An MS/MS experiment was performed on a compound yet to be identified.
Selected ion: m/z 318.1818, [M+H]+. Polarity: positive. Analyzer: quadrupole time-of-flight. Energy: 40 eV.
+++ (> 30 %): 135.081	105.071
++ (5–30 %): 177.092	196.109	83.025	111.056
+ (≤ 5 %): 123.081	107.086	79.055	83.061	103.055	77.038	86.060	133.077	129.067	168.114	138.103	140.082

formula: C17H23N3O3
smiles: Cc1ccc(C)c(OCCC(=O)N(C)C(C)c2nc(C)no2)c1
name: 3-(2,5-dimethylphenoxy)-N-methyl-N-[1-(3-methyl-1,2,4-oxadiazol-5-yl)ethyl]propanamide
